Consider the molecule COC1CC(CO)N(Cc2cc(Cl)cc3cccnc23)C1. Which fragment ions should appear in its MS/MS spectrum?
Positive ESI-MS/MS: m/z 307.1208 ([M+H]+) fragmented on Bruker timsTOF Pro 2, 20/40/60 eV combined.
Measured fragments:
short, 0-5%: 114.047	114.092 | medium, 5-30%: 140.050 | tall, 30-100%: 176.027	141.058	307.122
